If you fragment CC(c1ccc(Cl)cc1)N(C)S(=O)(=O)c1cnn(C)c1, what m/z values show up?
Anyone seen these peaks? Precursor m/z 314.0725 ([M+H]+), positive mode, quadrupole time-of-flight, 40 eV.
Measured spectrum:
83.0606:100 93.9963:44 139.0323:11 145.0070:18 176.0464:13 176.0505:32
Collision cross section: 165.2
